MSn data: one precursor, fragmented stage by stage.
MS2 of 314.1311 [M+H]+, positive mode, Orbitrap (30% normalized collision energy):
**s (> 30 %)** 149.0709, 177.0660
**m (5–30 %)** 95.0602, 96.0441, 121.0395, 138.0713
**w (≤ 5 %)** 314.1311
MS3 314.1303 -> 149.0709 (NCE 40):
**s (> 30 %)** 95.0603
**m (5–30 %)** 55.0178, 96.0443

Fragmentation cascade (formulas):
C17H17FN3O2+ -(C9H8FNO)-> C8H9N2O+
Top-ranked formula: C17H16FN3O2. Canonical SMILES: CN1C(=O)CC(C(=O)Nc2ccncc2)C1c1ccc(F)cc1.
